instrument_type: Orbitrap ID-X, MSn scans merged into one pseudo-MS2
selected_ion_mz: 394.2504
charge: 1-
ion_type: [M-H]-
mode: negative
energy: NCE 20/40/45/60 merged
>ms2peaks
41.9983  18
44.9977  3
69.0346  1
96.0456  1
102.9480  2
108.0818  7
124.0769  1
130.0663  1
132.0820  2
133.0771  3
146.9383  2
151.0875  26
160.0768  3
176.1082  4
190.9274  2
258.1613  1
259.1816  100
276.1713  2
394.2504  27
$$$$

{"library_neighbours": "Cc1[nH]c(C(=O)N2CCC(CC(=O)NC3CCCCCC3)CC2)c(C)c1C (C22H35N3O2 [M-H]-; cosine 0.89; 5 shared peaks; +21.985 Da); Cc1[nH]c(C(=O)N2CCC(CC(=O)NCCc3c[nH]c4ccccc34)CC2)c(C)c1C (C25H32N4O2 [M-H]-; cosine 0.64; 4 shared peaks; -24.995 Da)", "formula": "C24H33N3O2", "precursor_ion": "C24H32N3O2-", "smiles": "C(=O)(c1[nH]c(C)c(C)c1C)N1CCC(CC(=O)NCc2ccc(CC)cc2)CC1"}
